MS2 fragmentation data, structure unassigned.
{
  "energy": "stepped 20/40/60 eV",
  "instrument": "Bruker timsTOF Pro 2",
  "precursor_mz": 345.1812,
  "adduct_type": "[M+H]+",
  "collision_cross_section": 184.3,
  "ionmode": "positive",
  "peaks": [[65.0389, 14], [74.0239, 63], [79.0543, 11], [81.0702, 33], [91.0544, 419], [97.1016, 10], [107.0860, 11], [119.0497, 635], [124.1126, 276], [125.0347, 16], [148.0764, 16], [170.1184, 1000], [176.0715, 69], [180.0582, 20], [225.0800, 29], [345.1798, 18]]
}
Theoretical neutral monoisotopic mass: 344.1736. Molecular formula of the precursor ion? C19H25N2O4+. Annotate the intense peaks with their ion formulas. 170.1184 C9H16NO2+; 119.0497 C8H7O+; 91.0544 C7H7+. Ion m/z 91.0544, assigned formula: C7H7+. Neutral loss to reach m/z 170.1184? C10H9NO2. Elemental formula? C19H24N2O4. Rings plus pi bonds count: 9. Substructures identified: carboxylic acid; amide; benzene ring; pyrrolidine. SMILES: Cc1ccccc1C(=O)NCC(=O)N1C(C(=O)O)CC2CCCCC21.
